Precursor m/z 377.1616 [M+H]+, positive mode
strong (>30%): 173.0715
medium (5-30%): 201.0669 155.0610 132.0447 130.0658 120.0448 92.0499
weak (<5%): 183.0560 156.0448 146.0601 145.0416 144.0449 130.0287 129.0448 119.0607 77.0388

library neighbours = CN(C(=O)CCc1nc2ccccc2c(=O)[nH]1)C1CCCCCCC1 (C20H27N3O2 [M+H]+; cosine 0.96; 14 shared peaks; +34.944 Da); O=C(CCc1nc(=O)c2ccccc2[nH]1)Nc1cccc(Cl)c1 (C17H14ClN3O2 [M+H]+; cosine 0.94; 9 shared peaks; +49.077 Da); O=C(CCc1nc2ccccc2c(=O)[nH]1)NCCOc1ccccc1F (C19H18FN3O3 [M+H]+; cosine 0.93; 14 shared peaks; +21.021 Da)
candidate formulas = C21H20N4O3 (+2.1 ppm), C14H29FO8S (-6.4 ppm), C26H20N2O (-8.6 ppm), C19H27F3S2 (+9.8 ppm); 104 CHNOPSFCl formulas within 10 ppm
formula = C21H20N4O3
fragments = 201.0669 C11H9N2O2+; 173.0715 C10H9N2O+; 155.0610 C10H7N2+; 132.0447 C8H6NO+; 130.0658 C9H8N+
diagnostic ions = 77.0388 = phenyl
smiles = N#CCCCOc1cccc(NC(=O)CCc2nc3ccccc3c(=O)[nH]2)c1
instrument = Bruker timsTOF Pro 2
collision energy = 60 eV
ccs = 188.2
